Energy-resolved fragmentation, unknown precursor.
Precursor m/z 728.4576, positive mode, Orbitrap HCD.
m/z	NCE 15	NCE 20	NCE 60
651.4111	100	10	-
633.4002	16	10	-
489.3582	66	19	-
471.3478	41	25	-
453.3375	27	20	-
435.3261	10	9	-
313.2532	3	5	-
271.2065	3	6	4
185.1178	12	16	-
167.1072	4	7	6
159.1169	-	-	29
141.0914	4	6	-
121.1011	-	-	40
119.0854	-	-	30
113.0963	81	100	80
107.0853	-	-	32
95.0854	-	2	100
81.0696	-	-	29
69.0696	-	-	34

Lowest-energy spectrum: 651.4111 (C36H59O10+) on top. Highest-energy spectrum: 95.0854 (C7H11+) on top.
ADDUCT: [M+NH4]+
FRAGMENTS: 651.4111 C36H59O10+; 633.4002 C36H57O9+; 489.3582 C30H49O5+; 471.3478 C30H47O4+; 453.3375 C30H45O3+; 435.3261 C30H43O2+; 185.1178 C10H17O3+; 159.1169 C12H15+
FORMULA: C38H62O12
CLASS: Steroids and steroid derivatives / Steroidal glycosides
SMILES: CC(=O)OC1CC2(C)C3CC=C4C(CC(OC5OC(CO)C(O)C(O)C5O)C(O)C4(C)C)C3(C)CCC2(C)C1C(C)(O)C(=O)CCC(C)(C)O
